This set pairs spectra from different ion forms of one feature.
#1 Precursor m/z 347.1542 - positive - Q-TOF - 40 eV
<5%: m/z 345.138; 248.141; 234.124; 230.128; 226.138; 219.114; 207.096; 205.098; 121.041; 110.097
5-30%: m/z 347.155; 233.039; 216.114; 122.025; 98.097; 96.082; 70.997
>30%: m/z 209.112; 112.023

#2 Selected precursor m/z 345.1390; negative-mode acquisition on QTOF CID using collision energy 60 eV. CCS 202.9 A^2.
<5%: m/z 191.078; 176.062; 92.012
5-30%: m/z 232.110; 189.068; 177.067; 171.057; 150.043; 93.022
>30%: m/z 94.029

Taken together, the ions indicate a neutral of 346.1469 from 347.1542 as [M+H]+, 346.1463 from 345.1390 as [M-H]-.
FORMULA	C17H22N4O2S
FRAGMENTS	from the [M+H]+ precursor, 216.114 C12H14N3O+; 209.112 C11H17N2S+; 122.025 C6H4NO2+; 112.023 C5H6NS+; 96.082 C6H10N+
SMILES	Cc1nc(CN2CCC(CNC(=O)c3cccnc3O)CC2)cs1
NAME	2-hydroxy-N-({1-[(2-methyl-1,3-thiazol-4-yl)methyl]piperidin-4-yl}methyl)pyridine-3-carboxamide
